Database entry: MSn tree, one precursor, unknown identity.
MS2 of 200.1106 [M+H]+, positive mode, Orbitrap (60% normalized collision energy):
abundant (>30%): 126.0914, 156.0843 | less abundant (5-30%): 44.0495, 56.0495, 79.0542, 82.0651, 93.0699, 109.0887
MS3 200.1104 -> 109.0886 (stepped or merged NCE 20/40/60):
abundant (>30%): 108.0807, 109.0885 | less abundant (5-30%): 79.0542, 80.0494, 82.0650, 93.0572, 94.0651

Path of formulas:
C10H18NOS+ -(C3H7OS)-> C7H11N+
FORMULA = C10H17NOS
CLASS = Organoheterocyclic compounds > Azaspirodecane derivatives
SMILES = CC1OC2(CS1)CN1CCC2CC1
NAME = Cevimeline
